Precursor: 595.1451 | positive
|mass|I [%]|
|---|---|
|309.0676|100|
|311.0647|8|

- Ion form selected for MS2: [2M+Na]+
- Mass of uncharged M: 286.0776
- State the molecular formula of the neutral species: C15H14N2O2S
- Annotated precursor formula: C30H28N4NaO4S2+
- MS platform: Bruker timsTOF Pro 2
- Which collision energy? 20 eV
- Collision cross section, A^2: 238.3
